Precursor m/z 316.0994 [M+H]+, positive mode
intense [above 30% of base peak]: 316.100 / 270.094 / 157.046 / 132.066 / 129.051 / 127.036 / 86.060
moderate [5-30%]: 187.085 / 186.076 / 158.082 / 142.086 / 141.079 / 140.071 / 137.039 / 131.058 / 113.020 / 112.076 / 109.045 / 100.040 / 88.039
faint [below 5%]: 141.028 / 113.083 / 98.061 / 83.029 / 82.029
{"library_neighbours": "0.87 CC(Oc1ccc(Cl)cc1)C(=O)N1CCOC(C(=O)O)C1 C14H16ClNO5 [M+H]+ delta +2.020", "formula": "C14H15F2NO5", "diagnostic_ions": "109.045 = fluorobenzyl", "smiles": "C1(C(=O)O)CN(C(=O)C(C)Oc2ccc(F)c(F)c2)CCO1", "instrument": "Bruker timsTOF Pro 2", "collision_energy": "20/40/60 eV combined", "ccs": "166.1"}
